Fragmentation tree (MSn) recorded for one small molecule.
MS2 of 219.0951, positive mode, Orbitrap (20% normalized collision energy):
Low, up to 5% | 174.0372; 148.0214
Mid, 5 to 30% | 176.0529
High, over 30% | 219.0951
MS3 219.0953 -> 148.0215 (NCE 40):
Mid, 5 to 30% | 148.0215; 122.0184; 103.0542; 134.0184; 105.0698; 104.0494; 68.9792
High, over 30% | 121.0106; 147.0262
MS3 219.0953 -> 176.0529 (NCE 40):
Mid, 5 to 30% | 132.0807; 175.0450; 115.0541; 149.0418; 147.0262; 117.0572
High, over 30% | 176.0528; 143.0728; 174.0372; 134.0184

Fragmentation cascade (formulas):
C12H15N2S+ -(C4H9N)-> C8H6NS+
C12H15N2S+ -(C2H5N)-> C10H10NS+
Adduct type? [M+H]+
Based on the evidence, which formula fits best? C12H14N2S
Elucidated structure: c1cc(N2CCNCC2)c2ccsc2c1
